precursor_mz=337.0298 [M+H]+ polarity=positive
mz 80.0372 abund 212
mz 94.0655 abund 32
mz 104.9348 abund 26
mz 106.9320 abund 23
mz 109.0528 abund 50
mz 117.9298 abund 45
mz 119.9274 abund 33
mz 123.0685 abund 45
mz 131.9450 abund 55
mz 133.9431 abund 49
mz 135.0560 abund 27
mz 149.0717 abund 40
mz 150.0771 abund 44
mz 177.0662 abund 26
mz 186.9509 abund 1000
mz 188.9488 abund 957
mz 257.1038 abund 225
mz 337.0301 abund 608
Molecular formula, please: C13H13BrN4O2
What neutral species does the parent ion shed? BrH (hydrogen bromide) to 257.1038
Functional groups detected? amide, pyridine, pyrazole, aryl bromide
2D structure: Cc1cnc2c(c1)N(C(=O)c1c(Br)cnn1C)CCO2
Instrument: Bruker timsTOF Pro 2
CE: 20/40/60 eV combined
CCS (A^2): 161.8
